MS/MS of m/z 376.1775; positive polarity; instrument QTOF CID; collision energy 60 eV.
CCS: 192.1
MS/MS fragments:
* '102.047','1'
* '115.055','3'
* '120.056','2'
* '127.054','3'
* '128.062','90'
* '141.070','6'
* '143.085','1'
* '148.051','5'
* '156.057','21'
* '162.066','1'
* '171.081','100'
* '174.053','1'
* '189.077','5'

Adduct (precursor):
[M+H]+
Predicted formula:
C21H21N5O2
Inferred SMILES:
COc1ccc2cc(CNC(=O)c3cn(C)nc3-c3cnn(C)c3)ccc2c1
